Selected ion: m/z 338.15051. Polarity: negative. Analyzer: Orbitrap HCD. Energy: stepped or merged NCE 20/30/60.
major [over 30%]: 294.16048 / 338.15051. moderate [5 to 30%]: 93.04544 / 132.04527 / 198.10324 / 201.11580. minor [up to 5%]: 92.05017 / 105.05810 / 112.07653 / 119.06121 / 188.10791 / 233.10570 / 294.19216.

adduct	[M-H]-
formula	C19H21N3O3
smiles	O=C(Nc1cccc(CNc2cccc(C(=O)O)n2)c1)C1CCCC1
